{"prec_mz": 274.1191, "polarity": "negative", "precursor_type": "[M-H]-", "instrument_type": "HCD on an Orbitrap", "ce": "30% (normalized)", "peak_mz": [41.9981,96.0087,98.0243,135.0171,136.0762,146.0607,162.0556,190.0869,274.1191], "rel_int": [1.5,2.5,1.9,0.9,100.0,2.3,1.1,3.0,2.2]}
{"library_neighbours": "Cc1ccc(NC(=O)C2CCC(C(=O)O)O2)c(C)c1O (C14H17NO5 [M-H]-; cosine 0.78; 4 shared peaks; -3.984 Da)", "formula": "C14H17N3O3", "smiles": "CCc1ccc(O)c(NC(=O)CCc2nc(C)no2)c1"}
